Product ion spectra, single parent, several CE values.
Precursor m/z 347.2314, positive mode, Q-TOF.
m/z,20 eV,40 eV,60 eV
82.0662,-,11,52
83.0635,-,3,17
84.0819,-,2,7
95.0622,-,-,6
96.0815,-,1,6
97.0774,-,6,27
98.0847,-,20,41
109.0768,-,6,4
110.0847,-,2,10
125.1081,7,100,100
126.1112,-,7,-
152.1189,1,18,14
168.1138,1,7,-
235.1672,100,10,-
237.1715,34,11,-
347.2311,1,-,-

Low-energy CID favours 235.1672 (C11H19N6+), whereas high-energy CID favours 125.1081 (C7H13N2+).
{"adduct": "[M+H]+", "fragments": "237.1715 C12H21N4O+, 235.1672 C11H19N6+, 152.1189 C8H14N3+, 125.1081 C7H13N2+, 98.0847 C5H10N2+, 97.0774 C5H9N2+, 82.0662 C5H8N+", "formula": "C16H26N8O", "smiles": "CC(C)c1noc(C(C)N2CCN(Cc3nnnn3C3CC3)CC2)n1"}
